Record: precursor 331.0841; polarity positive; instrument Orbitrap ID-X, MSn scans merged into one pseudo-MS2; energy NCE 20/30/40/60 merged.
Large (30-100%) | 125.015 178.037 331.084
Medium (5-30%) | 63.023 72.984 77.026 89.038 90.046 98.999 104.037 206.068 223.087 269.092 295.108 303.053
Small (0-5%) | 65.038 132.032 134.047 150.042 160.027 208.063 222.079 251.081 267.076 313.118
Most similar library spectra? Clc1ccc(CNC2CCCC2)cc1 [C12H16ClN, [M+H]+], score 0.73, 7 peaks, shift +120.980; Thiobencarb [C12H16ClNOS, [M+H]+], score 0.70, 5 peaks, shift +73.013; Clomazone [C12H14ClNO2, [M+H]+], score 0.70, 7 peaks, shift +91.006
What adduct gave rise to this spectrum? [M+H]+
State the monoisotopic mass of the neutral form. 330.0771
Formula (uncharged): C17H15ClN2O3
List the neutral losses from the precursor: C2H4 (ethylene) to 303.053
Diagnostic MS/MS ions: 125.015 = chlorobenzyl
SMILES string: CCOC(=O)c1cn2cccc(OCc3ccc(Cl)cc3)c2n1
